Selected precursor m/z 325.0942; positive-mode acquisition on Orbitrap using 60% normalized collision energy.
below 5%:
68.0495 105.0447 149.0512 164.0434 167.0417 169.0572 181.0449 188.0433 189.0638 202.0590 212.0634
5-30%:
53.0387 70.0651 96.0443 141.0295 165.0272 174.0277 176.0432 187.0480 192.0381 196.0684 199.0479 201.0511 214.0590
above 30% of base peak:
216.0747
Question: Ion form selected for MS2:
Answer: [M+H]+
Question: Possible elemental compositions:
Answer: C11H15F3N4O2S (+0.4 ppm), C8H16F4N4O3S (-3.1 ppm), C12H17FO9 (+3.9 ppm); 37 CHNOPSFCl formulas within 5 ppm
Question: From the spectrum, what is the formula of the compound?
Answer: C11H15F3N4O2S
Question: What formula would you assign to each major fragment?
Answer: 216.0747 C9H9F3N3+; 214.0590 C9H7F3N3+; 199.0479 C9H6F3N2+; 196.0684 C9H8F2N3+; 176.0432 C6H5F3N3+; 174.0277 C6H3F3N3+; 70.0651 C4H8N+; 53.0387 C4H5+
Question: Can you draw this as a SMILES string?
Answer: CN(C1CCN(c2nccc(C(F)(F)F)n2)C1)S(C)(=O)=O
